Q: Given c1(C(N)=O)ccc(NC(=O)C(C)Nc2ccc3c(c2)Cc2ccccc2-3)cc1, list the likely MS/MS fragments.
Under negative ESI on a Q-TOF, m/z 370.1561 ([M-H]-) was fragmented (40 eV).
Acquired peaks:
370.1553,0.03 = C23H20N3O2-|189.0674,0.04 = C10H9N2O2-|180.0825,0.17 = C13H10N-|135.0565,1.00 = C7H7N2O-|117.0459,0.07 = C7H5N2-|92.0507,0.23 = C6H6N-
